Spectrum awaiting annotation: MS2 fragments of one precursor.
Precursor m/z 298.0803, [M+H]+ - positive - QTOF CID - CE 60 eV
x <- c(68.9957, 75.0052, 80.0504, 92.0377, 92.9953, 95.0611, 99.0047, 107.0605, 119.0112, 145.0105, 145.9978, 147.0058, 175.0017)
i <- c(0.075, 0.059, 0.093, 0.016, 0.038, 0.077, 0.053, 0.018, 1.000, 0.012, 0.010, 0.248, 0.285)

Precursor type [M+H]+; M(neutral) = 298.0803 - 1.0073 = 297.0730 Da.
Taking C13H10F3N3O2 from the 46 candidates at 10 ppm (+1.7 ppm error, RDBE 9).
Peak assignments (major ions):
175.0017 C7H2F3O2+, loss of C6H9N3
147.0058 C6H2F3O+, loss of C7H9N3O
119.0112 C5H2F3+, loss of C8H9N3O2
Candidate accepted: O=C(c1cc(F)c(F)c(O)c1F)N1CCc2[nH]ncc2C1, C13H10F3N3O2.
